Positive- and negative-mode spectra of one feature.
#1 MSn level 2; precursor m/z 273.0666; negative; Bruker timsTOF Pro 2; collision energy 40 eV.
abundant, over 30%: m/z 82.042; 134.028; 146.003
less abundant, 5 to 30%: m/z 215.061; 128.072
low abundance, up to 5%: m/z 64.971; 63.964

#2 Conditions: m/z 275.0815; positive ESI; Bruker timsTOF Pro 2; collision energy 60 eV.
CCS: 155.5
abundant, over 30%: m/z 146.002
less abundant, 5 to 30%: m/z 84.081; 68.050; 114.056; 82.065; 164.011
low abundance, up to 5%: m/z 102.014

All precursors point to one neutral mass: 274.0739 from 273.0666 as [M-H]-; 274.0742 from 275.0815 as [M+H]+.
{"formula": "C9H14N4O4S", "fragments": "from the [M+H]+ precursor, 146.002 C3H4N3O2S+, 114.056 C5H8NO2+, 84.081 C5H10N+, 82.065 C5H8N+, 68.050 C4H6N+", "smiles": "O=S(=O)(c1cnn(C)n1)N(CC(=O)O)CC1CC1"}
